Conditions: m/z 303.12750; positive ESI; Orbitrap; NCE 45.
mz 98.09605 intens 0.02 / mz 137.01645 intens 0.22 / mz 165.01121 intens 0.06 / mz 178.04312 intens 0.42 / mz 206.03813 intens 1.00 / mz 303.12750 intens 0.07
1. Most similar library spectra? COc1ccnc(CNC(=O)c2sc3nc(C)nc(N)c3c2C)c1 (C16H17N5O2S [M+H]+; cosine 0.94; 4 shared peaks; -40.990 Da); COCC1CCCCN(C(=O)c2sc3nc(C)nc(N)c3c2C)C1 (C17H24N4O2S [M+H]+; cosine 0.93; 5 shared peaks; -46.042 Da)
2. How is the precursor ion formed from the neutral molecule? [M+H]+
3. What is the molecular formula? C15H18N4OS
4. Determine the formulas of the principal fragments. 206.03813 C9H8N3OS+, 178.04312 C8H8N3S+
5. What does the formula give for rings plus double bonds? 9
6. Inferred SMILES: Cc1nc(N)c2c(C)c(C(=O)N3CCCC4CC43)sc2n1
